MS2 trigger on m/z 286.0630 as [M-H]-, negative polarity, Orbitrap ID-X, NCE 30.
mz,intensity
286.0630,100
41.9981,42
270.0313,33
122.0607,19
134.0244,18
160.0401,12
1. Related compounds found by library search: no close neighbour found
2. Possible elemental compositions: C12H12F3N3S (-0.4 ppm), C6H12ClF2N7O2 (-2.2 ppm), C16H14ClNO2 (-3.6 ppm), C9H19ClNO5P (+4.7 ppm); 22 CHNOPSFCl formulas within 5 ppm
3. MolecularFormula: C16H14ClNO2
4. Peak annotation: 270.0313 C15H9ClNO2-, 122.0607 C7H8NO-, 41.9981 CNO-
5. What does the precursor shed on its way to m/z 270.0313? CH4
6. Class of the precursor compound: Phenylpropanoids and polyketides > Cinnamic acids and derivatives > Cinnamic acid amides
7. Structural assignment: C(=CC(=O)Nc1cccc(OC)c1)c1ccc(Cl)cc1
8. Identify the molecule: 2-Propenamide, 3-(4-chlorophenyl)-N-(3-methoxyphenyl)-
